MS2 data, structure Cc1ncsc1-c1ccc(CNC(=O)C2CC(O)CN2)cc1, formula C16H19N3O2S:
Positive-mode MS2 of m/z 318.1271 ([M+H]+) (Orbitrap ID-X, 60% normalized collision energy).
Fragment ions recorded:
(188.0524 100) C11H10NS+ | (86.0596 38) C4H8NO+ | (68.0490 27) C4H6N+
